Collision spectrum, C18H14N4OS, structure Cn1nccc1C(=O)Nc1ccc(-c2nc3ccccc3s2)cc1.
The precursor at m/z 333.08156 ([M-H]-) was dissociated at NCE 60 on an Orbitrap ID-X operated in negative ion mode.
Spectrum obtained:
41.99804/17%
52.01875/4%
54.03437/100%
81.04530/43%
225.04918/3%
251.02839/7%
